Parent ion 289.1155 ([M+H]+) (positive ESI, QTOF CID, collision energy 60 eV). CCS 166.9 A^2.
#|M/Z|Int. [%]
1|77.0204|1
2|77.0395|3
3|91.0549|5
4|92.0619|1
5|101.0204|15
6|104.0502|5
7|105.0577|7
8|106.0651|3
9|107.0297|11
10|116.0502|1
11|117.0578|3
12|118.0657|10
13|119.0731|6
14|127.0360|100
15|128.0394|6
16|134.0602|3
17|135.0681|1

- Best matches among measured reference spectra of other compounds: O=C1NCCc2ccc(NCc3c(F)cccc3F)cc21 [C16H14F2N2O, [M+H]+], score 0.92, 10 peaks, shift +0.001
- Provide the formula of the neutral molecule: C16H14F2N2O
- Structure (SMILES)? O=C1NCCc2ccc(NCc3cc(F)cc(F)c3)cc21
